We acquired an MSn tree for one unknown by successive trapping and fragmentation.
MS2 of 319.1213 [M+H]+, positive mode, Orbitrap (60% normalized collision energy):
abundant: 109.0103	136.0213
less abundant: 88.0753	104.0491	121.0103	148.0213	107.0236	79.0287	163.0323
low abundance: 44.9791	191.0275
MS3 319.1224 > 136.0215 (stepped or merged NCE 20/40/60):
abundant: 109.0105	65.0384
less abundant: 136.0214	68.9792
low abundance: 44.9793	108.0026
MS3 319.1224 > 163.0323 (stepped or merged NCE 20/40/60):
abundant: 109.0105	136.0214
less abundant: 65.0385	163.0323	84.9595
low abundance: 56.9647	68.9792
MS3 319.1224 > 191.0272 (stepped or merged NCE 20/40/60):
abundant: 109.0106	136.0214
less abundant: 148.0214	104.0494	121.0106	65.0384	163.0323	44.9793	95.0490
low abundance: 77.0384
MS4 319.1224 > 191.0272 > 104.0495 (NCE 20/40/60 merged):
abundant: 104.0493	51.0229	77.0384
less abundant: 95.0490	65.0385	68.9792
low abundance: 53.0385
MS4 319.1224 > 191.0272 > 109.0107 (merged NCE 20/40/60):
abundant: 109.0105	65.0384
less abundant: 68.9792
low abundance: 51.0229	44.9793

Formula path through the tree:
C15H19N4O2S+ -(C8H13N3O2)-> C7H6NS+
C15H19N4O2S+ -(C7H12N2O2)-> C8H7N2S+
Q: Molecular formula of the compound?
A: C15H18N4O2S
Q: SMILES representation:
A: Cc1nc(C#N)c(NCC(c2cccs2)N2CCOCC2)o1
